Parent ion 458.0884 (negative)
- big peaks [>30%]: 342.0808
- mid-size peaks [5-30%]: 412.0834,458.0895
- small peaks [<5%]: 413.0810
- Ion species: [M+HCOO]-
- Determine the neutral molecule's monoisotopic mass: 413.0909
- Chemical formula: C19H18F3NO4S
- Precursor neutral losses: CH2O2 (formic acid from the adduct) to 412.0834
- Inferred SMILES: O=S(=O)(Cc1ccccc1)c1cccc(C(=O)N2CCC(O)(C(F)(F)F)C2)c1
- MS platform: Bruker timsTOF Pro 2
- Energy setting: 20 eV
- CCS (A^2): 190.9
